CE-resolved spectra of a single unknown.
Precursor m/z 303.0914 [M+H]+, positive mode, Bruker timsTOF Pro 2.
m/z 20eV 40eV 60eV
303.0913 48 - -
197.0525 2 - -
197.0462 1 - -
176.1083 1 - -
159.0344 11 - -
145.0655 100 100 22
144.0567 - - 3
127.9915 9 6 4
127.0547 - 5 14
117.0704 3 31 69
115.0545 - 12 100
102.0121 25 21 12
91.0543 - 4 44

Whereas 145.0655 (C10H9O+) is the most intense fragment under gentle conditions, 115.0545 (C9H7+) prevails under harsh ones.
fragments	159.0344 C4H7N4OS+; 145.0655 C10H9O+; 127.0547 C10H7+; 117.0704 C9H9+; 115.0545 C9H7+; 102.0121 C2H4N3S+; 91.0543 C7H7+
formula	C14H14N4O2S
smiles	CC(c1cc2ccccc2o1)N(C)C(=O)Nc1nncs1
